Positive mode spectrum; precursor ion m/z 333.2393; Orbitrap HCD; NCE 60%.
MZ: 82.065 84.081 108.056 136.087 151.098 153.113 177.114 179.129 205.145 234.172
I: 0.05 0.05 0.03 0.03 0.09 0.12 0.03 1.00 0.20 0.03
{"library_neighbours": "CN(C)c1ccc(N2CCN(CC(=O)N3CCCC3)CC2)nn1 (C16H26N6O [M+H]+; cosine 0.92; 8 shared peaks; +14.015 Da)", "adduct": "[M+H]+", "formula": "C17H28N6O", "precursor_ion": "C17H29N6O+", "fragments": "205.145 C11H17N4+, 179.129 C9H15N4+, 153.113 C7H13N4+, 151.098 C7H11N4+, 84.081 C5H10N+, 82.065 C5H8N+", "smiles": "CCNc1cc(C)nc(N2CCN(CC(=O)N3CCCC3)CC2)n1", "name": "2-{4-[4-(ethylamino)-6-methylpyrimidin-2-yl]piperazin-1-yl}-1-(pyrrolidin-1-yl)ethan-1-one"}
